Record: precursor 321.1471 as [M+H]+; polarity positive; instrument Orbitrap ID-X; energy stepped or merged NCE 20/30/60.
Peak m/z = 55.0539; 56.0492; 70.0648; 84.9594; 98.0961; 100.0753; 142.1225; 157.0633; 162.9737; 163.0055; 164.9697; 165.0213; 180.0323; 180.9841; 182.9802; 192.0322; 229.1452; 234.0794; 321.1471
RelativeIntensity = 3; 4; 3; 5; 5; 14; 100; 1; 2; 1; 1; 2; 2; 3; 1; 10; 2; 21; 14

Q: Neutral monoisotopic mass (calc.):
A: 320.1404
Q: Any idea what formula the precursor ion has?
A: C16H22ClN4O+
Q: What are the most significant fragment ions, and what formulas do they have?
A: 234.0794 C12H13ClN3+, 142.1225 C8H16NO+, 100.0753 C5H10NO+
Q: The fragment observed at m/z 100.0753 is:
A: C5H10NO+
Q: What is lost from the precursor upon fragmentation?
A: C4H9NO (morpholine) to 234.0794
Q: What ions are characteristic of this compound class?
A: 100.0753 = methylene-morpholinium
Q: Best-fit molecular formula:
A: C16H21ClN4O
Q: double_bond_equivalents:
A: 8
Q: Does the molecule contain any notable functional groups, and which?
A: tertiary amine; benzene ring; morpholine; pyrimidine; aryl chloride
Q: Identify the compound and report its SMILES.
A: Clc1ccc2c(NCCCCN3CCOCC3)ncnc2c1
